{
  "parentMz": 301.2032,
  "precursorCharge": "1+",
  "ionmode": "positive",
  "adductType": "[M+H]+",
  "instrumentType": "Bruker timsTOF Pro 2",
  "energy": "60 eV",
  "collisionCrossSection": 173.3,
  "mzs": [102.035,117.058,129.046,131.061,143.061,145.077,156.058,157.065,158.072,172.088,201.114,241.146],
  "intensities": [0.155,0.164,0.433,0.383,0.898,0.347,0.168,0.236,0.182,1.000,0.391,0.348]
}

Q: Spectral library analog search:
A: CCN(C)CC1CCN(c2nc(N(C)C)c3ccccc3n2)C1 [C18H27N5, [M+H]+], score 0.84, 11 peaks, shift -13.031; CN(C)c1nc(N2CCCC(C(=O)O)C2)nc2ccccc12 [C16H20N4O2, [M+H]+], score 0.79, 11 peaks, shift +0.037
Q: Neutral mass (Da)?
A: 300.1950
Q: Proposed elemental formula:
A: C17H24N4O
Q: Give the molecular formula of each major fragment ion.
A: 201.114 C11H13N4+, 172.088 C10H10N3+, 143.061 C9H7N2+, 131.061 C8H7N2+, 129.046 C8H5N2+
Q: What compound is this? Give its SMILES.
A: COC1CCN(c2nc(N(C)C)c3ccccc3n2)CC1C
